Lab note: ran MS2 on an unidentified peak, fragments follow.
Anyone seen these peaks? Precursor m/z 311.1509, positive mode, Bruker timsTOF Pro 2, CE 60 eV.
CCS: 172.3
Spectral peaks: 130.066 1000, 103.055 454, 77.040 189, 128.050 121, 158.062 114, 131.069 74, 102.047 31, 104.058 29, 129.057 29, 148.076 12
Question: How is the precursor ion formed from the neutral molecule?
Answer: [M+H]+
Question: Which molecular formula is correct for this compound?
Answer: C17H18N4O2
Question: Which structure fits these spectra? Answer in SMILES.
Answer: Cc1nc(C2(NC(=O)c3cccc4c3ccn4C)CCC2)no1
Question: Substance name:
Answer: 1-methyl-N-[1-(5-methyl-1,2,4-oxadiazol-3-yl)cyclobutyl]-1H-indole-4-carboxamide
